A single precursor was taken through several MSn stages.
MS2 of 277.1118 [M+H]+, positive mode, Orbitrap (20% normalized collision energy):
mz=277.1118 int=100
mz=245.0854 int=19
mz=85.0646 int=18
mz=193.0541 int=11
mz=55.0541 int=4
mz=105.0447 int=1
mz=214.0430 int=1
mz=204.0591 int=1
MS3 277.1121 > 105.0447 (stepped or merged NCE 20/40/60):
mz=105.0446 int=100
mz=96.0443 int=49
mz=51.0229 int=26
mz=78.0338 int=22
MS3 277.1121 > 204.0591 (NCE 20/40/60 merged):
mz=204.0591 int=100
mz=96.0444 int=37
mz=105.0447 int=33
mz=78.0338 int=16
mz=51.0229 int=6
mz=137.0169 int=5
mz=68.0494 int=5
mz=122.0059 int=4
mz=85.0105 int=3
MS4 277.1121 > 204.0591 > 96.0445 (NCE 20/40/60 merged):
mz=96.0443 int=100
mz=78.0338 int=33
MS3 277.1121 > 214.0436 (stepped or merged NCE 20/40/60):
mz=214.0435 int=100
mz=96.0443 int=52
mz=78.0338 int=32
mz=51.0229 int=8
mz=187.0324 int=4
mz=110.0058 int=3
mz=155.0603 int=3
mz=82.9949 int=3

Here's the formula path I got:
C13H17N4OS+ -(C3H7NO)-> C10H10N3S+
C13H17N4OS+ -(C2H9NO)-> C11H8N3S+
- Predicted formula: C13H16N4OS
- Identify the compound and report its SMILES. COC1CC(N(C)c2nnc(-c3ccccn3)s2)C1
